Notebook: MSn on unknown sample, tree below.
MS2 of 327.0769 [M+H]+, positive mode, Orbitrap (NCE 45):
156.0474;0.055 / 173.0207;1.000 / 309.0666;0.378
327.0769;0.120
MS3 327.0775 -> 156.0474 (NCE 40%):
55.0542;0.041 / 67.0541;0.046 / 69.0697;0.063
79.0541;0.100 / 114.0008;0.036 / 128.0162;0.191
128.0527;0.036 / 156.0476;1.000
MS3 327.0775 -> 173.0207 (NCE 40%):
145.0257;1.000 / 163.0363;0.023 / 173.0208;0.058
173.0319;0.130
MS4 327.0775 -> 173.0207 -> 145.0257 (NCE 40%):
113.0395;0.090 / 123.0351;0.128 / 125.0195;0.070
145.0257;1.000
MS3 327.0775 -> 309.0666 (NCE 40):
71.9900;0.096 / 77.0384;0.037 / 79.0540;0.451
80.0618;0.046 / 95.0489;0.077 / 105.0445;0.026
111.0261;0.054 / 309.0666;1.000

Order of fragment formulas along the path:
C15H14F3N2OS+ -(C7H10N2S)-> C8H4F3O+ -(CO)-> C7H4F3+
C15H14F3N2OS+ -(H2O)-> C15H12F3N2S+
Formula	C15H13F3N2OS
Smiles	O=C(Nc1nc2c(s1)CCCC2)c1cccc(C(F)(F)F)c1
